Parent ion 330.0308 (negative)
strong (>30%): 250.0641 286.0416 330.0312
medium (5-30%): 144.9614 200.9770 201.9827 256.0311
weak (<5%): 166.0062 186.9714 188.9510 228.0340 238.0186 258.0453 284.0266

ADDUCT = [M-H]-
FORMULA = C14H15Cl2NO4
FRAGMENTS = 286.0416 C13H14Cl2NO2-, 250.0641 C13H13ClNO2-, 201.9827 C8H6Cl2NO-
NEUTRAL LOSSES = CO2 (carbon dioxide) to 286.0416
SMILES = O=C(O)CN(C(=O)c1ccc(Cl)c(Cl)c1)C1CCOCC1
INSTRUMENT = Bruker timsTOF Pro 2
COLLISION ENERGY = 20 eV
CCS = 176.6
